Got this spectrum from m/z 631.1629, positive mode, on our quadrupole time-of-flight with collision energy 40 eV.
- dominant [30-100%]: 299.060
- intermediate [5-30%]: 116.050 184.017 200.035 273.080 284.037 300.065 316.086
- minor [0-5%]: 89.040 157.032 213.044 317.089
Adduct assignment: [2M+H]+
Calculate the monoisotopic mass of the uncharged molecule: 315.0775
Determine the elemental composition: C16H14ClN3O2
Proposed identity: 5-chloro-3-{[(3-cyanophenyl)methyl]amino}-2-methoxybenzamide
Annotation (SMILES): COc1c(NCc2cccc(C#N)c2)cc(Cl)cc1C(N)=O
